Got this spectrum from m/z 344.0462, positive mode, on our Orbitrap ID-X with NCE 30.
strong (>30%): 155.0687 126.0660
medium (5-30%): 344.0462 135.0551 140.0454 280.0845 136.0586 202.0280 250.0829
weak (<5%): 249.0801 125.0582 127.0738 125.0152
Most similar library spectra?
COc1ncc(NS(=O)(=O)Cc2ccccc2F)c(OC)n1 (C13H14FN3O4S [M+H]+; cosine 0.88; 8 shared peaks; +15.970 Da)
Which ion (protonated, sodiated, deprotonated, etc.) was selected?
[M+H]+
What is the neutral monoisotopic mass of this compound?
343.0394
Determine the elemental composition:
C13H14ClN3O4S
What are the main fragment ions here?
202.0280 C6H8N3O3S+; 155.0687 C6H9N3O2+; 140.0454 C5H6N3O2+; 126.0660 C5H8N3O+
Notable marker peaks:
125.0152 = chlorobenzyl
Please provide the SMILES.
Clc1cccc(CS(=O)(=O)Nc2cnc(OC)nc2OC)c1
Identity:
1-(3-chlorophenyl)-N-(2,4-dimethoxypyrimidin-5-yl)methanesulfonamide
